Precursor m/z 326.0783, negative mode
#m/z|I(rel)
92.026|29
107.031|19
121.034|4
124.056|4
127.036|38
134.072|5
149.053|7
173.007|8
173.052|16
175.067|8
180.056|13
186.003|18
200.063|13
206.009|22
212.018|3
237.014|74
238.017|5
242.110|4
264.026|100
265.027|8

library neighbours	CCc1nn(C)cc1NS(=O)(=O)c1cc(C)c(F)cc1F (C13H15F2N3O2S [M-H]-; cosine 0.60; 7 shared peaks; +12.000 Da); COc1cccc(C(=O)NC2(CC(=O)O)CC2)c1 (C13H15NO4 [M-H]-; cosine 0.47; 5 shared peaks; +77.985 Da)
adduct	[M-H]-
formula	C14H15F2N3O2S
precursor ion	C14H14F2N3O2S-
smiles	C1(C)CC(NS(=O)(=O)c2cc(C)c(F)cc2F)c2nccn21
name	2,4-difluoro-5-methyl-N-{5-methyl-5H,6H,7H-pyrrolo[1,2-a]imidazol-7-yl}benzene-1-sulfonamide
instrument	Bruker timsTOF Pro 2
collision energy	40 eV
ccs	171.1
